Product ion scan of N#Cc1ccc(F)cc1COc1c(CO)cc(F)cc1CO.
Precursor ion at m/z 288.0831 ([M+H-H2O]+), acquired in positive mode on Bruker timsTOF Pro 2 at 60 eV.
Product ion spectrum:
m/z       abundance
===================
74.0152   29
75.0230   46
77.0394   51
83.0289   622
89.0388   58
95.0295   104
97.0445   47
107.0291  757
109.0454  864
125.0388  32
134.0404  1000
136.0554  27
137.0392  179
164.0525  25
183.0568  29
240.0604  73
